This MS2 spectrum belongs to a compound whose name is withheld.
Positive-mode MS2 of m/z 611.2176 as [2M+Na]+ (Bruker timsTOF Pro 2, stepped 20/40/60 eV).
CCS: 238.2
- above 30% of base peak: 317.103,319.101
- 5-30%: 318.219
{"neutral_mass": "294.1135", "precursor_ion": "C30H38Cl2N4NaO4+", "formula": "C15H19ClN2O2", "rdbe": "7", "groups": "amide, benzene ring, aryl chloride", "smiles": "CN(C(=O)c1cccc(C)c1Cl)C1(C(N)=O)CCCC1", "name": "N-(1-carbamoylcyclopentyl)-2-chloro-N,3-dimethylbenzamide"}
